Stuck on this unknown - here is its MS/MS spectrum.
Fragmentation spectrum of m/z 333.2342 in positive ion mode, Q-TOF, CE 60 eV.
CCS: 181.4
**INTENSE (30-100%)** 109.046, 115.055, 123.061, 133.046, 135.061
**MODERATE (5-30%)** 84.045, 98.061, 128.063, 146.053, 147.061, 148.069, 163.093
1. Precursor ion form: [M+H]+
2. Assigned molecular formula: C20H29FN2O
3. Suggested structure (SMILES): CC1(c2ccc(F)cc2)CC(NC2CCC(=O)NC2C(C)(C)C)C1
